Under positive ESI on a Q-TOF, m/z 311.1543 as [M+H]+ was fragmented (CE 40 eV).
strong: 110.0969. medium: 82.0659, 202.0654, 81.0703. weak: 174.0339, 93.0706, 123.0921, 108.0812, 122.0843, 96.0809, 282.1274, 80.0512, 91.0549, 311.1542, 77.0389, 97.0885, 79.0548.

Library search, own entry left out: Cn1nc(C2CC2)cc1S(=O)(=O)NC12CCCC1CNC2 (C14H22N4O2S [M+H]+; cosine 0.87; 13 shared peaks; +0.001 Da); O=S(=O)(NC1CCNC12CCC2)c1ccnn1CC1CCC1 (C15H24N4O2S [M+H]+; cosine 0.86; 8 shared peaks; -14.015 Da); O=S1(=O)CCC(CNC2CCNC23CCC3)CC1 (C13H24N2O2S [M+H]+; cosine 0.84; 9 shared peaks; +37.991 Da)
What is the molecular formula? C14H22N4O2S
Write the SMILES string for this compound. C1CC1c1cc(S(=O)(=O)NC23CCCC2NCC3)n(C)n1
